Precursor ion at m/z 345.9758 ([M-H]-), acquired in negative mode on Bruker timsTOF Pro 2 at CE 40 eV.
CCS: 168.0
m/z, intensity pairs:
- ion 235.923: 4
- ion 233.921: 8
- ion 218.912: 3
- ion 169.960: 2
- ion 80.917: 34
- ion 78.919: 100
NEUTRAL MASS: 346.9827
PRECURSOR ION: C12H13BrNO4S-
FRAGMENTS: 233.921 C6H5BrNO2S-; 78.919 Br-
DIAGNOSTIC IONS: 78.919 = bromide
FORMULA: C12H14BrNO4S
RDBE: 6
GROUPS: carboxylic acid, sulfonamide, benzene ring, piperidine, aryl bromide
SMILES: c1cccc(S(=O)(=O)N2CCC(C(=O)O)CC2)c1Br
NAME: 1-(2-bromobenzenesulfonyl)piperidine-4-carboxylic acid
